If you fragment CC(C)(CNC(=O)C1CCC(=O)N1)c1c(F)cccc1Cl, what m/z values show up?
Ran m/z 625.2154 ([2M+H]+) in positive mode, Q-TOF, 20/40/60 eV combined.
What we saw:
over 30%: 313.112 [C15H19ClFN2O2+]
5 to 30%: 84.044 [C4H6NO+]	143.006
up to 5%: 72.081 [C4H10N+]	185.053 [C10H11ClF+]
Ion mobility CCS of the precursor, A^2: 235.1
